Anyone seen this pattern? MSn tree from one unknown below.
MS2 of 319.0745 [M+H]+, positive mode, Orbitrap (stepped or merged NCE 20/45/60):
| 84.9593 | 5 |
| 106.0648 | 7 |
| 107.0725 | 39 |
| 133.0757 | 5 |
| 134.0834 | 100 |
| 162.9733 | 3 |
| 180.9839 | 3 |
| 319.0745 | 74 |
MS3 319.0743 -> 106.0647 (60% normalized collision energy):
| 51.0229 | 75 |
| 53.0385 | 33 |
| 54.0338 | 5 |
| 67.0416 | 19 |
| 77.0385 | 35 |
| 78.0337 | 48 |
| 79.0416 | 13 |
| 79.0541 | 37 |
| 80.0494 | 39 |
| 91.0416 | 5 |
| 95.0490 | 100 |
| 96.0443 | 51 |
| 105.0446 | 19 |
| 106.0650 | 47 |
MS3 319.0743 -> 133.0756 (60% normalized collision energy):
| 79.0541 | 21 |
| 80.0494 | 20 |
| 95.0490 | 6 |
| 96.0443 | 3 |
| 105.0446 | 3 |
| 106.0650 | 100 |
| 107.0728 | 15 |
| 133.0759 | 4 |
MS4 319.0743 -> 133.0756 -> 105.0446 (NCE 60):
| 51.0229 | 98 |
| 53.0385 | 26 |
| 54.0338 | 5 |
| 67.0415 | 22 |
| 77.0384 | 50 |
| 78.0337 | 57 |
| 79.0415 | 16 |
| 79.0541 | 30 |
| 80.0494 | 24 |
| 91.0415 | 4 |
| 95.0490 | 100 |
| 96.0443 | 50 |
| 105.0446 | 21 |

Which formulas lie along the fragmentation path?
C15H15N2O4S+ -(C8H7NO4S)-> C7H8N+
C15H15N2O4S+ -(C7H6O4S)-> C8H9N2+ -(C2H4)-> C6H5N2+
Formula: C15H14N2O4S
Smiles: O=S(=O)(Nc1cnc2c(c1)CCC2)c1cccc2c1OCO2
